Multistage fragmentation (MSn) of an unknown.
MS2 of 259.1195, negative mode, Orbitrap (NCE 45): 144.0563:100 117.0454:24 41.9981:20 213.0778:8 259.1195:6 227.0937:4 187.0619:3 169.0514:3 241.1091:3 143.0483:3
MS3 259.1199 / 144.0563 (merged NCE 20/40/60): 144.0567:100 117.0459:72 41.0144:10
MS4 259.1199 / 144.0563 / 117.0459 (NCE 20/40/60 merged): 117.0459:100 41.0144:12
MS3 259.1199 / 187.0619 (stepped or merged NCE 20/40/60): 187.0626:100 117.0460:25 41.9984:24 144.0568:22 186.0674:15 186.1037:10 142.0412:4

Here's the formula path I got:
C13H15N4O2-, minus C5H9NO2 gives C8H6N3-, minus CHN gives C7H5N2-
C13H15N4O2-, minus C4H8O gives C9H7N4O-
Precursor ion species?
[M-H]-
Molecular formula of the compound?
C13H16N4O2
Suggested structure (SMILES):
CCC(CO)NC(=O)c1ccc2c(N)ncnc2c1
